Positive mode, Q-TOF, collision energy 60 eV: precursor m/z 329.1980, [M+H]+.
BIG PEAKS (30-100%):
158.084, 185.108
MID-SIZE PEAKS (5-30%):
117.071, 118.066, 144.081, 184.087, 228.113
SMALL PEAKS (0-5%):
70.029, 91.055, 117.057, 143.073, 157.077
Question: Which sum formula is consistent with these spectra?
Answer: C18H24N4O2
Question: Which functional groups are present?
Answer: alcohol, urea, benzene ring, pyrrolidine, imidazole
Question: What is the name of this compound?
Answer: (2S)-2-(hydroxymethyl)-N-{1-[4-(2-methyl-1H-imidazol-1-yl)phenyl]ethyl}pyrrolidine-1-carboxamide
Question: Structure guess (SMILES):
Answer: Cc1nccn1-c1ccc(C(C)NC(=O)N2CCCC2CO)cc1
